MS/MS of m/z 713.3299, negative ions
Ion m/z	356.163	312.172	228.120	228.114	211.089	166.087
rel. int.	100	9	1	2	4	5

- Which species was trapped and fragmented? [2M-H]-
- Write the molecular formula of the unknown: C19H23N3O4
- Annotated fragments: 356.163 C19H22N3O4-, 312.172 C18H22N3O2-, 211.089 C13H11N2O-, 166.087 C9H12NO2-
- Identify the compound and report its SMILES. Cc1c(C(=O)N(CC(=O)O)Cc2ccccc2)cnn1C1CCOCC1
- Name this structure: 2-{N-benzyl-1-[5-methyl-1-(oxan-4-yl)-1H-pyrazol-4-yl]formamido}acetic acid
- Instrument: Bruker timsTOF Pro 2
- Collision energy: 20/40/60 eV combined
- Collision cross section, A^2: 267.3
